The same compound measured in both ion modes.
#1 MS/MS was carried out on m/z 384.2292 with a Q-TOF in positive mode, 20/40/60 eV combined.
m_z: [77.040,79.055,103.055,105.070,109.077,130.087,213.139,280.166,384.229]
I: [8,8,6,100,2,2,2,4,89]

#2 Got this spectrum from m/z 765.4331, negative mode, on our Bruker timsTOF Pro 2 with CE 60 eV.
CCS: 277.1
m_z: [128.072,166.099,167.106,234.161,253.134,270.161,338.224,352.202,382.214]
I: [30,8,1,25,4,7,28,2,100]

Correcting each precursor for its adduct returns 383.2219 from 384.2292 as [M+H]+; 383.2202 from 765.4331 as [2M-H]-.
Question: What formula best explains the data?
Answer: C22H29N3O3
Question: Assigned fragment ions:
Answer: from the [M+H]+ precursor, 280.166 C14H22N3O3+, 105.070 C8H9+, 103.055 C8H7+, 79.055 C6H7+, 77.040 C6H5+
Question: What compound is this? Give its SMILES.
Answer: Cc1ccc(Cn2nc(C)c(CCC(=O)N3CCC(C)(C(=O)O)C3)c2C)cc1
